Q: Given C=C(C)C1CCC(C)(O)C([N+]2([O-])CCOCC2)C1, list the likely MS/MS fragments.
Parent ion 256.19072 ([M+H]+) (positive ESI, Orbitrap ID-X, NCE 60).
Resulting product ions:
* 43.01761 / 46
* 56.04913 / 100
* 58.06475 / 66
* 67.05379 / 24
* 69.06939 / 15
* 87.06735 / 25
* 91.05372 / 17
* 93.06934 / 36
* 95.08500 / 42
* 97.06427 / 15
* 104.07004 / 83
* 107.08498 / 46
